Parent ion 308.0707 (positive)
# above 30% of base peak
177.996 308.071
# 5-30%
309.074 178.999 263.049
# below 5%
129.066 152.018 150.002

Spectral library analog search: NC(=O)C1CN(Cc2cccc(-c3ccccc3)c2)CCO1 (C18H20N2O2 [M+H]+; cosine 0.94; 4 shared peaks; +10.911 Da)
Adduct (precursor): [M+H]+
Candidate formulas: C8H8F3N7O3 (-2.1 ppm), C13H13N3O4S (+2.4 ppm), C15H15Cl2N3 (-2.9 ppm), C16H9F4NO (+4.5 ppm), C7H13ClF3N5O3 (-8.1 ppm); 61 CHNOPSFCl formulas within 10 ppm
What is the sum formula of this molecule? C13H13N3O4S
Parent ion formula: C13H14N3O4S+
Top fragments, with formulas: 263.049 C12H11N2O3S+, 177.996 C8H4NO2S+, 152.018 C7H6NOS+, 150.002 C7H4NOS+, 129.066 C5H9N2O2+
Which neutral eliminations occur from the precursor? CH3NO (formamide (or NH3 + CO)) to 263.049
Structure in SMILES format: NC(=O)C1CN(C(=O)c2cnc(-c3ccco3)s2)CCO1
Instrument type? Bruker timsTOF Pro 2
CE: 20 eV
Collision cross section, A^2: 165.9
